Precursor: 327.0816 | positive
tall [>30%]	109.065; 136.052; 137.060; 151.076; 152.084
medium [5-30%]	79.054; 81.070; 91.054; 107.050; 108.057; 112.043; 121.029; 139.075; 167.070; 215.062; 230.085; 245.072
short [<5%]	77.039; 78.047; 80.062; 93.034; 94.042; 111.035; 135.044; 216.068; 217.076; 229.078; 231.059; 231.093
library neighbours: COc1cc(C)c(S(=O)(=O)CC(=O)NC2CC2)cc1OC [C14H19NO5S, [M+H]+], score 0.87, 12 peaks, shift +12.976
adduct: [M+H]+
formula: C14H15FN2O4S
fragments: 136.052 C8H8O2+, 109.065 C7H9O+, 108.057 C7H8O+, 107.050 C7H7O+, 91.054 C7H7+
diagnostic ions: 77.039 = phenyl
smiles: O=S(=O)(Nc1ccc(F)cn1)c1cc(OC)c(OC)cc1C
instrument: Bruker timsTOF Pro 2
collision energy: 40 eV
ccs: 173.7
